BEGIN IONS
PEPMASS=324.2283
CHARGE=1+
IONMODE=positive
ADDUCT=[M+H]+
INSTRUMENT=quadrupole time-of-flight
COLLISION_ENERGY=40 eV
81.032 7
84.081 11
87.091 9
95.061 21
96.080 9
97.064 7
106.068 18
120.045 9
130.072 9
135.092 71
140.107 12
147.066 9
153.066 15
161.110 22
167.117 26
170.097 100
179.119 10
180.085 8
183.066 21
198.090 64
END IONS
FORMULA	C17H29N3O3
SMILES	CCOC1CC(O)(CNCC2CCCOC2c2cnn(C)c2)C1
NAME	3-ethoxy-1-[({[(2R,3S)-2-(1-methyl-1H-pyrazol-4-yl)oxan-3-yl]methyl}amino)methyl]cyclobutan-1-ol
